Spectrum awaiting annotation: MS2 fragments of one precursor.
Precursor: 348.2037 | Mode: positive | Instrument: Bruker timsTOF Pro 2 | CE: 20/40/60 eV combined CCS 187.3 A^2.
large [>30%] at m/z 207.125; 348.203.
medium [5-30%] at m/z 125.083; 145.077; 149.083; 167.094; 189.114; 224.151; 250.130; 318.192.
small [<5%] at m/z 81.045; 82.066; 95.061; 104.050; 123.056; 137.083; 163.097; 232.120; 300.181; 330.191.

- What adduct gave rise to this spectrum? [M+H]+
- Monoisotopic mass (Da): 347.1957
- Write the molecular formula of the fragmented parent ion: C17H26N5O3+
- Which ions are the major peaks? 250.130 C11H16N5O2+, 207.125 C10H15N4O+, 189.114 C10H13N4+
- Peak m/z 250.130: C11H16N5O2+
- Which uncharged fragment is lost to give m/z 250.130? C6H10O
- What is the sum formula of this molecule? C17H25N5O3
- Assigned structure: C1C(O)CC(CNC(=O)CC2=CCOCC2)N1c1cc(NC)ncn1
